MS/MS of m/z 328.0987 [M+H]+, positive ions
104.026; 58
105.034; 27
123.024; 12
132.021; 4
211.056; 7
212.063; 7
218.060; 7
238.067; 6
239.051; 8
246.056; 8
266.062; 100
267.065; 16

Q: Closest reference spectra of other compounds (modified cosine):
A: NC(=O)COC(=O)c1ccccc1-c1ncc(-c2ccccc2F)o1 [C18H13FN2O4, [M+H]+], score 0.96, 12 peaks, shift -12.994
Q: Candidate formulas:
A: C18H14FNO4 (+2.3 ppm), C14H19ClN3O2P (+3.3 ppm), C8H12F3N7O4 (+3.5 ppm), C16H19F2NS2 (-3.9 ppm), C8H13ClF3N9 (-6.2 ppm); 66 CHNOPSFCl formulas within 10 ppm
Q: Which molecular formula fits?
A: C18H14FNO4
Q: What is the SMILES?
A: O=C(OCCO)c1ccccc1-c1ncc(-c2ccccc2F)o1
Q: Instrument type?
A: Bruker timsTOF Pro 2
Q: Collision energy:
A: 40 eV
Q: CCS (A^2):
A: 173.0
